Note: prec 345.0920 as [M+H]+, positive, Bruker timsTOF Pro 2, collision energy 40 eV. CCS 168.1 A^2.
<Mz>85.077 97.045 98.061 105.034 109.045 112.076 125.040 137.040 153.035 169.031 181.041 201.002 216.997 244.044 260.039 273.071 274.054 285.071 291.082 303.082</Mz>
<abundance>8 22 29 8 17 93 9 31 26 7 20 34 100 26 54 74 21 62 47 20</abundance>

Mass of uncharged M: 344.0842. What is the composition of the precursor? C14H18FN2O5S+. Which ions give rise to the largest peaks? 285.071 C12H14FN2O3S+, 273.071 C11H14FN2O3S+, 260.039 C10H11FNO4S+, 216.997 C8H6FO4S+, 112.076 C6H10NO+. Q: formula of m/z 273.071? C11H14FN2O3S+. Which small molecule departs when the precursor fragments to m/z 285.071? C2H4O2. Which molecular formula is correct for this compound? C14H17FN2O5S. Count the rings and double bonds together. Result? 7. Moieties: carboxylic acid, lactam, sulfonamide, benzene ring, aryl fluoride. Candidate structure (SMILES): Cc1cc(C(=O)O)c(F)c(S(=O)(=O)N2CCC(=O)N(C)CC2)c1.
